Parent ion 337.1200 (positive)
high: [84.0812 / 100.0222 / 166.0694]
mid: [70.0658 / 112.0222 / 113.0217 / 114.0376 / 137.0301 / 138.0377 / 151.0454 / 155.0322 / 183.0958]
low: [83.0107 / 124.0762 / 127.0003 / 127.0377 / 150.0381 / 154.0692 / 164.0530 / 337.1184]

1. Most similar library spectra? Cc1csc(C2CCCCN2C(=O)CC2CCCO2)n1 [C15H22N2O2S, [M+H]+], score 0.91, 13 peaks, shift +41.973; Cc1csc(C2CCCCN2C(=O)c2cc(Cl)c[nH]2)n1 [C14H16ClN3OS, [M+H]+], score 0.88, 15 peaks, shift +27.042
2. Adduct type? [M+H]+
3. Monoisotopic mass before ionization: 336.1119
4. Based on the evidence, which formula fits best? C14H19F3N2O2S
5. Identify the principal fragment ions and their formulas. 151.0454 C8H9NS+; 138.0377 C7H8NS+; 114.0376 C5H8NS+; 113.0217 C3H4F3O+; 84.0812 C5H10N+; 83.0107 C2H2F3+; 70.0658 C4H8N+
6. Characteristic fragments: 84.0812 = tetrahydropyridinium (piperidine type)
7. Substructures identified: amide, piperidine, thiazole, trifluoromethyl
8. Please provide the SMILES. Cc1csc(C2CCCCN2C(=O)CCOCC(F)(F)F)n1
9. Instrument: Bruker timsTOF Pro 2
10. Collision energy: 40 eV
11. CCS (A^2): 163.5
